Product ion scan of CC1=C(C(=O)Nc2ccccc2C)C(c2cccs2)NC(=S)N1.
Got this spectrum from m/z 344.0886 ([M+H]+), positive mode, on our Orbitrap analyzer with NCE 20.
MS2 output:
<peaks>
150.037:3%
153.012:12%
178.032:15%
201.102:8%
202.069:8%
237.015:5%
243.059:3%
260.085:100%
268.079:3%
285.106:4%
</peaks>
